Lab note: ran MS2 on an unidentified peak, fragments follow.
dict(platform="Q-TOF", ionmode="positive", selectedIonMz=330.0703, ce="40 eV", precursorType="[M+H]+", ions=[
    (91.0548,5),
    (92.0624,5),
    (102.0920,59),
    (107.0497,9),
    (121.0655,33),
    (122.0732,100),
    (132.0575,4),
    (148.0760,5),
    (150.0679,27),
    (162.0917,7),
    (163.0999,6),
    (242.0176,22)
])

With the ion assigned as [M+H]+, the free molecule has mass 330.0703 - 1.0073 = 329.0630.
The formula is C14H20BrNO3 (+1.1 ppm, RDBE 5).
Fragment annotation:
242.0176 C10H13BrNO+, loss of C4H8O2
163.0999 C10H13NO+, loss of C4H8BrO2
162.0917 C10H12NO+, loss of C4H9BrO2
150.0679 C9H10O2+, loss of C5H11BrNO
122.0732 C8H10O+, loss of C6H11BrNO2
121.0655 C8H9O+, loss of C6H12BrNO2
107.0497 C7H7O+, loss of C7H14BrNO2
102.0920 C5H12NO+, loss of C9H9BrO2
91.0548 C7H7+, loss of C7H14BrNO3; benzyl/tropylium
Fragments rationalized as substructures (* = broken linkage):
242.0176 *CC(c1cc(OC)ccc1Br)N(*)C
150.0679 *c1ccc(OC)cc1C(*)CO
107.0497 *c1ccc(OC)cc1*
102.0920 *N(C)C(=O)CCC
Result: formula C14H20BrNO3, SMILES c1c(OC)ccc(Br)c1C(CO)N(C)C(=O)CCC
